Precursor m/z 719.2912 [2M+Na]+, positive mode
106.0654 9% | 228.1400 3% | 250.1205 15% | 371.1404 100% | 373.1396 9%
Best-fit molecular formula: C18H24N2O3S
Identify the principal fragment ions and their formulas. 250.1205 C15H17NNaO+; 106.0654 C7H8N+
Which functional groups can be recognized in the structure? amide; sulfonamide; benzene ring
In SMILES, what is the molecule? C=CCNS(=O)(=O)Cc1ccc(NC(=O)C2CC3CCC2C3)cc1
Proper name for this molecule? N-(4-{[(prop-2-en-1-yl)sulfamoyl]methyl}phenyl)bicyclo[2.2.1]heptane-2-carboxamide
Which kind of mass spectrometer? Bruker timsTOF Pro 2
CE: stepped 20/40/60 eV
CCS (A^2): 251.9
